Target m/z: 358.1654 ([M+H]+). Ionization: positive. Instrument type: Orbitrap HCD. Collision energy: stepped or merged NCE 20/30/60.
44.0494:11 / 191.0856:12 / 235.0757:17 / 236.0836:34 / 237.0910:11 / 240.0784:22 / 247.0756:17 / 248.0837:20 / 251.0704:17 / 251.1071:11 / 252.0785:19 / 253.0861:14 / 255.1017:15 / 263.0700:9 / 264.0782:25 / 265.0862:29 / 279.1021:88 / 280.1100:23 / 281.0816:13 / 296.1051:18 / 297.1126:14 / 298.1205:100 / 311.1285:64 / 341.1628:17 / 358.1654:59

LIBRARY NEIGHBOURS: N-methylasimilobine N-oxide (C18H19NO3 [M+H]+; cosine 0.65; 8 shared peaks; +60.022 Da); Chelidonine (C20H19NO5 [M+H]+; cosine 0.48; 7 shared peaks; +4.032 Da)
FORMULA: C20H23NO5
FRAGMENTS: 311.1285 C19H19O4+, 298.1205 C18H18O4+, 279.1021 C18H15O3+, 265.0862 C17H13O3+, 236.0836 C16H12O2+
CLASS: Alkaloids and derivatives / Aporphines
NAME: Rogersine beta-N-oxide
SMILES: COc1cc2c(cc1O)CC1c3c(cc(OC)c(OC)c3-2)CC[N+]1(C)[O-]
